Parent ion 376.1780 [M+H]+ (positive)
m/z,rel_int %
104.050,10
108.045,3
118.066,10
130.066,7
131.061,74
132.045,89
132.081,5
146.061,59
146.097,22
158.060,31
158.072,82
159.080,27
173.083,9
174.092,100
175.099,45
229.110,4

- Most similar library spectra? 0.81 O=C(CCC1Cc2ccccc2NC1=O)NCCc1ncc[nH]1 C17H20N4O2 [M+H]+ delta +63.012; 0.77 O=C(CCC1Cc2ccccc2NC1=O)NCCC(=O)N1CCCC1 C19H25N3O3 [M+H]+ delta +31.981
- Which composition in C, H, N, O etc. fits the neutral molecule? C21H21N5O2
- Parent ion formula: C21H22N5O2+
- Functional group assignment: amide, lactam, benzene ring, pyridine, imidazole
- Structure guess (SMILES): c1cccc2c1NC(=O)C(CCC(=O)NCc1ccc(-n3ccnc3)nc1)C2
- Instrument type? Orbitrap ID-X
- Collision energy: NCE 60%
